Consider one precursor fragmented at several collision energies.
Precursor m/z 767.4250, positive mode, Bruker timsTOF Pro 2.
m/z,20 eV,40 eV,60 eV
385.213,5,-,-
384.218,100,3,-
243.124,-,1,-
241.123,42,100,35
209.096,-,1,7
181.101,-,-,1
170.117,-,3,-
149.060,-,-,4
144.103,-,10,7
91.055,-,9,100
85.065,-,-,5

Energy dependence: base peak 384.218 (C23H30NO4+) at low CE -> 91.055 (C7H7+) at high CE.
Anyone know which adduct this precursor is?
[2M+H]+
Which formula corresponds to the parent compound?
C23H29NO4
Report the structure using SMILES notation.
COc1cc(C(C)NC(=O)CC2CCCCO2)ccc1OCc1ccccc1
